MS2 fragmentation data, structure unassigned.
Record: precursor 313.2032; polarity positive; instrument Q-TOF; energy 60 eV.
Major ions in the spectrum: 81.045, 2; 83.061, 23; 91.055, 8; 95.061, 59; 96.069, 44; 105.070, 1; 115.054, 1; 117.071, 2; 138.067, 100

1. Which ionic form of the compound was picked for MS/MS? [M+H]+
2. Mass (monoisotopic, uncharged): 312.1950
3. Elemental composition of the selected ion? C18H25N4O+
4. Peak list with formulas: 138.067 C6H8N3O+; 96.069 C5H8N2+; 95.061 C5H7N2+; 91.055 C7H7+; 83.061 C4H7N2+
5. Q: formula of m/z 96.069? C5H8N2+
6. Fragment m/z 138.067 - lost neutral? C12H17N
7. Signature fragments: 91.055 = benzyl/tropylium
8. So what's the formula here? C18H24N4O
9. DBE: 9
10. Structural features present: urea, benzene ring, pyrrolidine, imidazole
11. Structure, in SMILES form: Cn1cncc1CNC(=O)N1CCCC1(C)Cc1ccccc1
